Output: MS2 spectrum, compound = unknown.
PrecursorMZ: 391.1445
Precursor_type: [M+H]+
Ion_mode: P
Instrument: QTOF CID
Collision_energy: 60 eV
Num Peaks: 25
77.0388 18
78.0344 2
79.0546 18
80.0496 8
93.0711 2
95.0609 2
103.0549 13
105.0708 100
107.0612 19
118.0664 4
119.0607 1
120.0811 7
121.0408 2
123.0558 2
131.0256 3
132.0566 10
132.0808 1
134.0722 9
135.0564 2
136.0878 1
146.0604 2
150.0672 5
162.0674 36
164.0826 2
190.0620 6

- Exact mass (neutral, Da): 390.1362
- Annotated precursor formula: C18H23N4O4S+
- Peak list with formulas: 162.0674 C8H8N3O+; 107.0612 C6H7N2+; 105.0708 C8H9+
- Write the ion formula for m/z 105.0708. C8H9+
- Loss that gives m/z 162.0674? C10H15NO3S
- Which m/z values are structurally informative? 77.0388 = phenyl
- Which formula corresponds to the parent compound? C18H22N4O4S
- Unsaturation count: 10
- Which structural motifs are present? amide, sulfonamide, benzene ring, pyrimidine
- Structure, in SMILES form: Cc1ccc(CNC(=O)Cn2cnc3c(c2=O)CCN(S(C)(=O)=O)C3)cc1
